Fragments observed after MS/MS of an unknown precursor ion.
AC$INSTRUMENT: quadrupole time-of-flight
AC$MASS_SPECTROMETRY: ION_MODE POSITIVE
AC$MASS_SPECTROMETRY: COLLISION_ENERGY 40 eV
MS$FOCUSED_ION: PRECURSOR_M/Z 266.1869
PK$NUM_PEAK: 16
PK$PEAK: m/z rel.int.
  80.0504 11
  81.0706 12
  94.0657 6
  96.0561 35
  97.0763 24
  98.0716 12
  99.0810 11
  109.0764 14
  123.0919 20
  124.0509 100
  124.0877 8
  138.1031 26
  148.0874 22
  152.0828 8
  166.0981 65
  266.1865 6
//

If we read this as [M+H]+, the neutral should be 266.1869 - 1.0073 = 265.1796 Da.
Entry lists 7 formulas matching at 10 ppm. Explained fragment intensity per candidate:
C14H23N3O2 +2.2 ppm, 100%
C9H24ClN7 +5.5 ppm, 46%
C7H20FN9O +8.1 ppm, 42%
Formula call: C14H23N3O2 | +2.2 ppm | RDBE 5
Key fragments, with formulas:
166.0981 C8H12N3O+, loss of C6H12O
148.0874 C8H10N3+, loss of C6H14O2
138.1031 C7H12N3+, loss of C7H12O2
124.0509 C5H6N3O+, loss of C9H18O
123.0919 C7H11N2+, loss of C7H13NO2
109.0764 C6H9N2+, loss of C8H15NO2
98.0716 C4H8N3+, loss of C10H16O2
96.0561 C4H6N3+, loss of C10H18O2
81.0706 C6H9+, loss of C8H15N3O2
Verdict: CC(C)c1nn(C)cc1NC(=O)C1CCCOC1C (formula C14H23N3O2).
